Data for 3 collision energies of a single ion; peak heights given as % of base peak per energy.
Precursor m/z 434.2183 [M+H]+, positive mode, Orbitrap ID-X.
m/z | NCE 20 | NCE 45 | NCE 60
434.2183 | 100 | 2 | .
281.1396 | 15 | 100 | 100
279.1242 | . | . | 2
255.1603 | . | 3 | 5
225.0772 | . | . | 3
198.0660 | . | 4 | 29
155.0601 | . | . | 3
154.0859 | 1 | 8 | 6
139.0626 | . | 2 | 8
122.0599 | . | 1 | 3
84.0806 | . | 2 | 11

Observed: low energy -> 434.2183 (C24H28N5O3+) base peak; high energy -> 281.1396 (C16H17N4O+) base peak.
Anyone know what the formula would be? C24H27N5O3
Which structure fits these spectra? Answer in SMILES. c1cc(-c2cccc(NC(=O)Nc3ccc(OC)cc3OC)c2)nnc1N1CCCCC1
Name: 3-(2,4-DIMETHOXYPHENYL)-1-{3-[6-(PIPERIDIN-1-YL)PYRIDAZIN-3-YL]PHENYL}UREA
